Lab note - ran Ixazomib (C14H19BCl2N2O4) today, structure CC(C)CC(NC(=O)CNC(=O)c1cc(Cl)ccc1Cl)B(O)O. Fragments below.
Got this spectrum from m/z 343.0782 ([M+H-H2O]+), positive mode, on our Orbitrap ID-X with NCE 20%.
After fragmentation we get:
71.0852 : 100 (C5H11+);
228.9935 : 98 (C9H7Cl2N2O+);
115.0922 : 88 (C5H12BO2+);
343.0793 : 66 (C14H18BCl2N2O3+);
172.9557 : 39 (C7H3Cl2O+);
201.9823 : 27 (C8H6Cl2NO+);
43.0541 : 7 (C3H7+)
